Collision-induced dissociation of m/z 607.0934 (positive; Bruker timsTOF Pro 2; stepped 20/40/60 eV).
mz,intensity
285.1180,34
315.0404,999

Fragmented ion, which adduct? [2M+Na]+
What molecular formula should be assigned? C13H12N2O4S
Precursor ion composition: C26H24N4NaO8S2+
Unsaturation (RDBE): 9
